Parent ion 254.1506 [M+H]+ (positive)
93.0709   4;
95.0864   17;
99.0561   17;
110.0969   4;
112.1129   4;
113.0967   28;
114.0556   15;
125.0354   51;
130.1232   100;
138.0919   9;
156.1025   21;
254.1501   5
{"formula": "C12H19N3O3", "precursor_ion": "C12H20N3O3+", "smiles": "C1CCN(C(=O)Nc2cc(C)on2)C1CCCO", "instrument": "Bruker timsTOF Pro 2", "collision_energy": "stepped 20/40/60 eV", "ccs": "153.6"}
